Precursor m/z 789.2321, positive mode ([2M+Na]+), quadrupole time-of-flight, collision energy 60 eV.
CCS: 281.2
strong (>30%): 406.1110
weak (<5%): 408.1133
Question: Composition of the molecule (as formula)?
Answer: C19H18FN5OS
